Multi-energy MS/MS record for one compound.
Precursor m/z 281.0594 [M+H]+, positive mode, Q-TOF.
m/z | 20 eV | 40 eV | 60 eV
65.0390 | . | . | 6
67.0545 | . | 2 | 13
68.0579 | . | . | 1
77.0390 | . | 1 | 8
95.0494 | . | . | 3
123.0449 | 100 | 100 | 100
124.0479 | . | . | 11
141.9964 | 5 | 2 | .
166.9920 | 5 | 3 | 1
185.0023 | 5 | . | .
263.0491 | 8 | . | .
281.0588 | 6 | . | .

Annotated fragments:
123.0449 C7H7O2+, 67.0545 C5H7+
Anyone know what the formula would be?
C12H12N2O4S
What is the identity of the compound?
2-{[(3,5-dimethylfuran-2-yl)formamido]methyl}-1,3-thiazole-4-carboxylic acid
Candidate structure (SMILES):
O=C(O)c1csc(CNC(=O)c2oc(C)cc2C)n1
